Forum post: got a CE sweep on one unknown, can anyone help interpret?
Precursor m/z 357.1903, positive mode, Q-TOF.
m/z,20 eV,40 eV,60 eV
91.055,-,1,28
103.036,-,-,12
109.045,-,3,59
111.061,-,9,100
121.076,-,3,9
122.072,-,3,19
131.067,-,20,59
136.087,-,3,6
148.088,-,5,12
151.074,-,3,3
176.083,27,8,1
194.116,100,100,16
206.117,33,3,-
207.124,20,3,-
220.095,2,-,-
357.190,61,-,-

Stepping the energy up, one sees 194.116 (C9H15F3N+) lose its lead to 111.061 (C7H8F+).
1. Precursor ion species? [M+H]+
2. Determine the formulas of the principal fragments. 207.124 C10H15N4O+; 194.116 C9H15F3N+; 176.083 C9H10N3O+; 131.067 C7H9F2+; 111.061 C7H8F+; 109.045 C7H6F+; 103.036 C5H5F2+
3. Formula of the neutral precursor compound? C17H23F3N4O
4. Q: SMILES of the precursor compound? Cc1c(-c2cc(CN(C)C3CCCCC3C(F)(F)F)on2)cnn1C
